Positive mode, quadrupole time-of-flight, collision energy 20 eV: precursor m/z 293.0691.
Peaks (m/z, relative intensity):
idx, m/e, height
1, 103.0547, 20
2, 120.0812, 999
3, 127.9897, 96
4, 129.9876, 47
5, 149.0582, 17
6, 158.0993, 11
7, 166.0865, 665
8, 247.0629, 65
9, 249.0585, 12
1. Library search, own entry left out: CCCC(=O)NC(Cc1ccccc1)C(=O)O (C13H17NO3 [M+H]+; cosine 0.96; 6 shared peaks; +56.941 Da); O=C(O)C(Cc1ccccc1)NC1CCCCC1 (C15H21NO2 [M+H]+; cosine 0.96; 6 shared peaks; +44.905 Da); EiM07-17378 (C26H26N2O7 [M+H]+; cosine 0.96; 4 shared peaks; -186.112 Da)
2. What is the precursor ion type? [M+H]+
3. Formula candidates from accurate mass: C14H13ClN2O3 (+1.2 ppm), C8H14ClN6O2P (+4.7 ppm), C13H18Cl2O3 (-5.1 ppm), C7H18ClN2O6P (+9.3 ppm), C10H17N2O4PS (-9.7 ppm); 61 CHNOPSFCl formulas within 10 ppm
4. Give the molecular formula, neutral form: C14H13ClN2O3
5. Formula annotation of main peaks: 247.0629 C13H12ClN2O+; 166.0865 C9H12NO2+; 127.9897 C5H3ClNO+; 120.0812 C8H10N+
6. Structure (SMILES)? N(C(=O)c1cc(Cl)c[nH]1)C(Cc1ccccc1)C(=O)O
